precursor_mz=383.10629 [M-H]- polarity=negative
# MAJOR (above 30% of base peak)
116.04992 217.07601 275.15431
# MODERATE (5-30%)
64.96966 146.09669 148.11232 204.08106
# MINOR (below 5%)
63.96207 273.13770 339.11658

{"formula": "C20H20N2O4S", "precursor_ion": "C20H19N2O4S-", "fragments": "339.11658 C19H19N2O2S-, 148.11232 C10H14N-, 146.09669 C10H12N-, 116.04992 C8H6N-, 64.96966 HO2S-, 63.96207 O2S-", "smiles": "CCCCN(c1ccccc1C(=O)O)S(=O)(=O)c1cccc2cccnc12", "name": "2-[butyl(quinolin-8-ylsulfonyl)amino]benzoic acid", "instrument": "Orbitrap ID-X", "collision_energy": "30% (normalized)"}
